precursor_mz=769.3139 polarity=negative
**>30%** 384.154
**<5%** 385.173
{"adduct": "[2M-H]-", "formula": "C18H22F3N3O3", "instrument": "Bruker timsTOF Pro 2", "collision_energy": "20 eV", "ccs": "266.0"}
